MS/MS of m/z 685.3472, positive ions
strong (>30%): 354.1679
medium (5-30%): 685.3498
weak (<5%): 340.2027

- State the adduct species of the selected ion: [2M+Na]+
- Neutral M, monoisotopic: 331.1784
- Elemental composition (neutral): C19H25NO4
- Precursor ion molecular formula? C38H50N2NaO8+
- Instrument: Bruker timsTOF Pro 2
- Collision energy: 20 eV
- CCS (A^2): 261.4
